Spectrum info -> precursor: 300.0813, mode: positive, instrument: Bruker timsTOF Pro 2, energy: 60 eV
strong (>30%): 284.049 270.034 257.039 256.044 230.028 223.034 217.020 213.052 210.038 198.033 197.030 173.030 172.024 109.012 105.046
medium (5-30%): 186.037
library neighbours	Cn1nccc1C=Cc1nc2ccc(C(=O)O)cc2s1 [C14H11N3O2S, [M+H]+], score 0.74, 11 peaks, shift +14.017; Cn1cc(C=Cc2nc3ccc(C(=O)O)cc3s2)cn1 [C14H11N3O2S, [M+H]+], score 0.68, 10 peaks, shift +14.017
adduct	[M+H]+
neutral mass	299.0728
formula	C15H13N3O2S
smiles	Cc1c(C=Cc2nc3ccc(C(=O)O)cc3s2)cnn1C
